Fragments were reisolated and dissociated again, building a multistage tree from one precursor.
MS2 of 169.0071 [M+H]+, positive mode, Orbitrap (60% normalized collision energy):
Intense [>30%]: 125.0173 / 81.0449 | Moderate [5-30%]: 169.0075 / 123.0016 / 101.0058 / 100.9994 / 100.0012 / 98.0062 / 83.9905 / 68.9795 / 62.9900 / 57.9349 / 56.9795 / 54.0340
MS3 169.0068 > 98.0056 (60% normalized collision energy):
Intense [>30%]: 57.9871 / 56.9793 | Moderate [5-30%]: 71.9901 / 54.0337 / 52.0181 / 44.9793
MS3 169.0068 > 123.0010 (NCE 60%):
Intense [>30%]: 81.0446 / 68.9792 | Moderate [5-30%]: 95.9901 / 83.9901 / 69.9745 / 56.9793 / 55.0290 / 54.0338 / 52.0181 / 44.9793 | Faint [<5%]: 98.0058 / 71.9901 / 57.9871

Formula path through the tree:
C6H5N2O2S+ -(CH2O2)-> C5H3N2S+
Formula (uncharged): C6H4N2O2S
What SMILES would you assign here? O=C(O)c1csc2nccn12
